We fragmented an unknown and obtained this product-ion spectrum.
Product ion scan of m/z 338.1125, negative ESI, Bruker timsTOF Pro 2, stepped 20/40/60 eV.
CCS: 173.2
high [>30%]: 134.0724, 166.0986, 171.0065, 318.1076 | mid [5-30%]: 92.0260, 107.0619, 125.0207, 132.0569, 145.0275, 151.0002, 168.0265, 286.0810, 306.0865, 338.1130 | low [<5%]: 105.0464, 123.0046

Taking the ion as [M-H]-, the neutral mass is 338.1125 + 1.0073 = 339.1198 Da.
Elemental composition C16H16F3N3O2 (+0.9 ppm, RDBE 9), picked from 65 formulas within 10 ppm.
Identify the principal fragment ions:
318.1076 C16H14F2N3O2-, loss of hydrogen fluoride (FH)
171.0065 C8H2F3O-, loss of C8H13N3O
166.0986 C8H12N3O-, loss of C8H3F3O
145.0275 C7H4F3-, loss of C9H11N3O2
134.0724 C7H8N3-, loss of C9H7F3O2
Each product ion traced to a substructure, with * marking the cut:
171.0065 *C(=O)Cc1cc(F)c(F)cc1F
166.0986 *N1CC(OC)CC1c1ncc[nH]1
145.0275 *Cc1cc(F)c(F)cc1F
134.0724 *C1CC(c2ncc[nH]2)N(*)C1
Structure: Fc1cc(CC(=O)N2CC(OC)CC2c2ncc[nH]2)c(F)cc1F (C16H16F3N3O2).
